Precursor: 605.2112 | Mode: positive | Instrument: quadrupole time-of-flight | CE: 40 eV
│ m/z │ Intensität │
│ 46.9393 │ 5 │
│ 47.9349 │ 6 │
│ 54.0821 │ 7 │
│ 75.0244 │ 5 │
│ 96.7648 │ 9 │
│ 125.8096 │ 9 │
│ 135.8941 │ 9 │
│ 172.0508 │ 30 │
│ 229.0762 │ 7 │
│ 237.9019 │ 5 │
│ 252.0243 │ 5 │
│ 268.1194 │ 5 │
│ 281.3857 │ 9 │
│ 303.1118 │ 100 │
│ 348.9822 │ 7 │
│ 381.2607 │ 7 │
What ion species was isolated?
[2M+H]+
Formula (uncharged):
C14H14N4O4
Annotated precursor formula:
C28H29N8O8+
Top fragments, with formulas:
172.0508 C9H6N3O+; 75.0244 C6H3+
Structure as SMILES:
O=C(O)C1COCCN1C(=O)c1cccc(-c2ncn[nH]2)c1
Molecule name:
4-[3-(1H-1,2,4-triazol-5-yl)benzoyl]morpholine-3-carboxylic acid
